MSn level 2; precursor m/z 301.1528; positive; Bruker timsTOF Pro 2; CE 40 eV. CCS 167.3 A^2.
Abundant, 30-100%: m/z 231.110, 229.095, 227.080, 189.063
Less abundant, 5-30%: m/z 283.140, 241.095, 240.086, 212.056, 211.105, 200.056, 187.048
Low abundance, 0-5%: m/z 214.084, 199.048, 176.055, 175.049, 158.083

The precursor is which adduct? [M+H]+. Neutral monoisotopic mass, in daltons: 300.1449. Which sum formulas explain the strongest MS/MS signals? 241.095 C12H12F3N2+, 240.086 C12H11F3N2+, 231.110 C11H14F3N2+, 229.095 C11H12F3N2+, 227.080 C11H10F3N2+, 212.056 C10H7F3N2+, 211.105 C11H13F2N2+, 189.063 C8H8F3N2+. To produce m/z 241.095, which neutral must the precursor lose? C3H8O. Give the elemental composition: C15H19F3N2O. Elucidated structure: CC(C)C(=O)Nc1cc(C(F)(F)F)ccc1N1CCCC1.
